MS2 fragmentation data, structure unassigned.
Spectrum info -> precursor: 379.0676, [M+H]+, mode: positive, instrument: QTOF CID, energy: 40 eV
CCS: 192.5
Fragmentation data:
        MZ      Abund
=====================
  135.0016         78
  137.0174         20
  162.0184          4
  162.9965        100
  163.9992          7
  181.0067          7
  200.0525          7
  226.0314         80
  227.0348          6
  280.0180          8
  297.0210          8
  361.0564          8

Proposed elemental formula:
C16H12F2N4O3S
Deduced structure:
NC(=O)c1ccc(OCC(F)F)c(NC(=O)c2nc3cccnc3s2)c1
